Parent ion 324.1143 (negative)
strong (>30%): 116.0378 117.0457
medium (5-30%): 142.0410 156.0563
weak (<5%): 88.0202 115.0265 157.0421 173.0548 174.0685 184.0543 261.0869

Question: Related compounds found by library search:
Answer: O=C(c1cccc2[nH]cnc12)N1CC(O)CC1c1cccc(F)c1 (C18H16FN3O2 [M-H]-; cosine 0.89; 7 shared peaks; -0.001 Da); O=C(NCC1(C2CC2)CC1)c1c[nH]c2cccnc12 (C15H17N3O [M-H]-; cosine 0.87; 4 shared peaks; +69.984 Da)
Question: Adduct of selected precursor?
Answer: [M-H]-
Question: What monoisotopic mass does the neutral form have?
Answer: 325.1227
Question: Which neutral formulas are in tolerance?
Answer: C13H16F5N3O (+0.7 ppm), C18H16FN3O2 (-3.3 ppm), C10H17F2N5O5 (+5.5 ppm); 46 CHNOPSFCl formulas within 10 ppm
Question: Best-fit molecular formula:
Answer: C18H16FN3O2
Question: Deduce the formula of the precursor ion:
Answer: C18H15FN3O2-
Question: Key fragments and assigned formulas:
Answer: 142.0410 C8H4N3-; 117.0457 C7H5N2-; 116.0378 C7H4N2-
Question: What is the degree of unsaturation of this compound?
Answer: 12
Question: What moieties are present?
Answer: amide; alcohol; benzene ring; pyrrolidine; imidazole; aryl fluoride
Question: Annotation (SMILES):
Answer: Fc1ccc(C2CC(O)CN2C(=O)c2cccc3[nH]cnc23)cc1
Question: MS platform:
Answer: Bruker timsTOF Pro 2
Question: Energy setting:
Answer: 60 eV
Question: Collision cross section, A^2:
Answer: 180.9
